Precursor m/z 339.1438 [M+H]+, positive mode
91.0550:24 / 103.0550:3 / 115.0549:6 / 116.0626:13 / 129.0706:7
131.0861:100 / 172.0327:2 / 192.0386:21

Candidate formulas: C16H17F3N4O (+3.2 ppm), C14H14N10O (+3.9 ppm), C13H24ClFN4OS (+6.5 ppm), C12H24FN4O2PS (+7.0 ppm); 55 CHNOPSFCl formulas within 10 ppm. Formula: C16H17F3N4O. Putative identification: 1-[(4-cyclopropylphenyl)methyl]-3-[1-(2,2,2-trifluoroethyl)-1H-pyrazol-4-yl]urea. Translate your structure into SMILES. O=C(NCc1ccc(C2CC2)cc1)Nc1cnn(CC(F)(F)F)c1. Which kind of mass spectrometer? Bruker timsTOF Pro 2. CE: 40 eV. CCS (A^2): 180.8.
